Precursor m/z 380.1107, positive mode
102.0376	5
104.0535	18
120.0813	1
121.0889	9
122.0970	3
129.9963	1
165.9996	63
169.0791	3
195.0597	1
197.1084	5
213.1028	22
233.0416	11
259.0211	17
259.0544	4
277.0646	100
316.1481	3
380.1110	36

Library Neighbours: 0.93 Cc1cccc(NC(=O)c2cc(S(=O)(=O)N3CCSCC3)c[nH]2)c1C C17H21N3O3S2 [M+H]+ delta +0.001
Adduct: [M+H]+
Formula: C17H21N3O3S2
Fragments: 277.0646 C13H13N2O3S+, 213.1028 C13H13N2O+, 165.9996 C4H8NO2S2+
Groups: amide; sulfonamide; thioether; benzene ring
Smiles: CCc1cccc(NC(=O)c2cc(S(=O)(=O)N3CCSCC3)c[nH]2)c1
Instrument: Bruker timsTOF Pro 2
Collision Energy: 20 eV
Ccs: 201.3
